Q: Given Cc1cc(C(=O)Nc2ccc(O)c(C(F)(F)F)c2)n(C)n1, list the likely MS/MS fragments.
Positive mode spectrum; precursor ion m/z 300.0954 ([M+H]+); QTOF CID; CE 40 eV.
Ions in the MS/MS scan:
strong (>30%): 97.0767 [C5H9N2+] 123.0558 [C6H7N2O+] 156.0261 [C7H4F2NO+] 184.0209 [C8H4F2NO2+] 280.0898 [C13H12F2N3O2+]
medium (5-30%): 128.0312 [C6H4F2N+] 176.0322 [C7H5F3NO+] 248.0636
weak (<5%): 108.0251 129.0148 300.0959 [C13H13F3N3O2+]
